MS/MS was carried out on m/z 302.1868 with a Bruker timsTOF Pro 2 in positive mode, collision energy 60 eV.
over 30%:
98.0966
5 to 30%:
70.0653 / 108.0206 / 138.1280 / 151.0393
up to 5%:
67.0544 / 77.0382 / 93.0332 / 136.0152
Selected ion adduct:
[M+H]+
What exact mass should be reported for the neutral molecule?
301.1790
Elemental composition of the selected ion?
C17H24N3O2+
Peak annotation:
151.0393 C6H5N3O2+, 108.0206 C4H2N3O+, 98.0966 C6H12N+, 70.0653 C4H8N+
m/z 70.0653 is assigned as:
C4H8N+
From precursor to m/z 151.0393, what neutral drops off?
C11H19
Indicative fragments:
77.0382 = phenyl
What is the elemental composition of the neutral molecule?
C17H23N3O2
Sum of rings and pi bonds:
8
Substructures:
alcohol; tertiary amine; benzene ring; piperidine
What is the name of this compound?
2-{1-[(5-benzyl-1,3,4-oxadiazol-2-yl)methyl]piperidin-2-yl}ethan-1-ol
Give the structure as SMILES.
OCCC1CCCCN1Cc1nnc(Cc2ccccc2)o1
